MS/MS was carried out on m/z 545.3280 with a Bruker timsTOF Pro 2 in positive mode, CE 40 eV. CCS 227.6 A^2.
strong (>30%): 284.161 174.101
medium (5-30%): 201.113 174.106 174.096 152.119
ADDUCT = [2M+Na]+
NEUTRAL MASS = 261.1702
FORMULA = C12H19N7
FRAGMENTS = 174.101 C8H13N3Na+; 152.119 C8H14N3+
RDBE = 7
SMILES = Cc1cnn(CC(C)NCc2nnnn2C2CC2)c1
